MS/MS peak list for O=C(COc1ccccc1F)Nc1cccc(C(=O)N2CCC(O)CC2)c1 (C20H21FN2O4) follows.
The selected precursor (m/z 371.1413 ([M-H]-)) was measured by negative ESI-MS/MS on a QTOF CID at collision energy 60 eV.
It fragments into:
major | 111.026 [C6H4FO-]
moderate | 91.019 [C6H3O-]
